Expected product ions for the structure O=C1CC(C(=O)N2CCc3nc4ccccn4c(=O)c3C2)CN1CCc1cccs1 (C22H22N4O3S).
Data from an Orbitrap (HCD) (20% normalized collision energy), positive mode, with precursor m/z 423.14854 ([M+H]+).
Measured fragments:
|peak_mz|Height|assignment|
|:-:|:-:|:-:|
|111.02609|19|C6H7S+|
|140.05267|16|C7H10NS+|
|185.07079|18|C11H9N2O+|
|230.09225|16|C12H12N3O2+|
|284.10294|59|C15H14N3O3+|
|313.12933|69|C16H17N4O3+|
|325.12915|31|C17H17N4O3+|
|423.14749|100|C22H23N4O3S+|
